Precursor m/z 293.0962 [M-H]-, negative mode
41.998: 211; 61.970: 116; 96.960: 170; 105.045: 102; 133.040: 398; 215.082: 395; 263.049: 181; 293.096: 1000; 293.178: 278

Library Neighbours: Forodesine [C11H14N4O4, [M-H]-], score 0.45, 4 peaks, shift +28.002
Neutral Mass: 294.1038
Formula: C14H18N2O3S
Fragments: 263.049 C12H11N2O3S-; 41.998 CNO-
Smiles: CS(C)(=O)=NC(=O)c1ccc(NC(=O)C2CC2C)cc1
Instrument: Orbitrap ID-X
Collision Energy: merged NCE 20/30/60
